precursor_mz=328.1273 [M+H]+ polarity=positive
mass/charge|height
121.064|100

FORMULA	C15H16F3N3O2
FRAGMENTS	121.064 C8H9O+
DIAGNOSTIC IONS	121.064 = methoxybenzyl
GROUPS	amide, methoxy, benzene ring, pyrazole, trifluoromethyl
SMILES	COc1ccc(CNC(=O)Cn2nc(C(F)(F)F)cc2C)cc1
INSTRUMENT	Orbitrap ID-X
COLLISION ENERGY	NCE 20%
